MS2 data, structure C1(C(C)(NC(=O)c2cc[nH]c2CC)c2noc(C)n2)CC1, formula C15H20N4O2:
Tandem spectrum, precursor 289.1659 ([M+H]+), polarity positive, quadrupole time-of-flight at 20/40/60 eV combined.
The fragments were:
151.0873   10%
139.0876   10%
122.0608   100%
109.0766   4%
107.0371   8%
96.0815   5%
94.0657   12%
79.0420   7%
Ion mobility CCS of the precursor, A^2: 167.8
